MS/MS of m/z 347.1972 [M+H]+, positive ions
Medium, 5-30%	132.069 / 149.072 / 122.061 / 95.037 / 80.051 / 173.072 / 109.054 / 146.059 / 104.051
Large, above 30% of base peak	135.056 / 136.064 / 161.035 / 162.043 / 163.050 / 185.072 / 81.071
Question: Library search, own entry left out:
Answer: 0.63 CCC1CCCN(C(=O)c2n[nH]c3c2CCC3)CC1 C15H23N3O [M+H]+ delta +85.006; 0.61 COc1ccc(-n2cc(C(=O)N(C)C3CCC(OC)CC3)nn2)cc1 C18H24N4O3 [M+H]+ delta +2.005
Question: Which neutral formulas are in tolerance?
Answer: C19H32ClFS (+0.6 ppm), C16H27FN2O5 (-1.4 ppm), C19H26N2O4 (+1.9 ppm), C22H25F3 (-2.6 ppm), C17H23FN6O (-5.2 ppm); 38 CHNOPSFCl formulas within 10 ppm
Question: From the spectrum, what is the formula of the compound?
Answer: C19H26N2O4
Question: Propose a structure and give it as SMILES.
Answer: CN1C(=O)C(C)(C)COc2ccc(NC(=O)CC3(O)CCCC3)cc21
Question: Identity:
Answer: 2-(1-hydroxycyclopentyl)-N-(3,3,5-trimethyl-4-oxo-2,3,4,5-tetrahydro-1,5-benzoxazepin-7-yl)acetamide
Question: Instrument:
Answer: Bruker timsTOF Pro 2
Question: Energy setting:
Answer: 60 eV
Question: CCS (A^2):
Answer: 197.0
